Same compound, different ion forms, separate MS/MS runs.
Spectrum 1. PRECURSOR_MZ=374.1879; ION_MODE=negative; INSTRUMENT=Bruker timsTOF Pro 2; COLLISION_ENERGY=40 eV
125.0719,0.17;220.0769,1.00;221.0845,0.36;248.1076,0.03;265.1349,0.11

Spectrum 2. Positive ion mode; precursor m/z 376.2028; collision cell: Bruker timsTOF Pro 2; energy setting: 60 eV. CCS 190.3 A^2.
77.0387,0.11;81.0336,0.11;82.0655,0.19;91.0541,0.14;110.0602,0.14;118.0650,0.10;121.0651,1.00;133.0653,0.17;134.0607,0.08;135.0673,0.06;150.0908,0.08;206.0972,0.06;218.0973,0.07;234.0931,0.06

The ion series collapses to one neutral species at 375.1952 from 374.1879 as [M-H]-, 375.1955 from 376.2028 as [M+H]+.
Formula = C23H25N3O2
Fragments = from the [M-H]- precursor, 265.1349 C17H17N2O-; 221.0845 C15H11NO-; 220.0769 C15H10NO-; 125.0719 C6H9N2O-
Smiles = N(CC(c1ccc(OC)cc1)c1c[nH]c2ccccc12)C(=O)C12CC(CN1)C2
